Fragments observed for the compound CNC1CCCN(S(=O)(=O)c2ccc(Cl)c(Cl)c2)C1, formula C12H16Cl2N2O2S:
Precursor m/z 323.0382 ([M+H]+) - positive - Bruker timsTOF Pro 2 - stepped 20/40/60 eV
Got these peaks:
MAJOR [>30%] | 144.9613 [C6H3Cl2+], 208.9232 [C6H3Cl2O2S+], 291.9971 [C11H12Cl2NO2S+], 323.0392 [C12H17Cl2N2O2S+]
MODERATE [5-30%] | 108.9843 [C6H2Cl+], 172.9675, 237.9496 [C7H6Cl2NO2S+]
